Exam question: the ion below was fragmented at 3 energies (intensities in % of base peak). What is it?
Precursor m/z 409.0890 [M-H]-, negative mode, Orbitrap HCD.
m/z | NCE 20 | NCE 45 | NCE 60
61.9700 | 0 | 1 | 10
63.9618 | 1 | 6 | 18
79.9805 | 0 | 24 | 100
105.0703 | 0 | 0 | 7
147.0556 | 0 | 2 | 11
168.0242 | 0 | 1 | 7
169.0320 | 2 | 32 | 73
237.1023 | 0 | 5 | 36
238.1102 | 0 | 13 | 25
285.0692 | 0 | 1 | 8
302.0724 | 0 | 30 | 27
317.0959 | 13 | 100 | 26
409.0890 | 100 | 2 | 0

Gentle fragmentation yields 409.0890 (C18H21N2O5S2-) as the main ion, while stronger fragmentation makes 79.9805 (H2NO2S-) the main ion.
FRAGMENTS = 317.0959 C16H17N2O3S-; 302.0724 C15H14N2O3S-; 169.0320 C8H9O2S-; 147.0556 C8H7N2O-; 79.9805 H2NO2S-; 63.9618 O2S-; 61.9700 NOS-
FORMULA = C18H22N2O5S2
SMILES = O=S1(=O)CCCN1c1ccc(OC)c(NS(=O)(=O)c2ccc(C)cc2C)c1
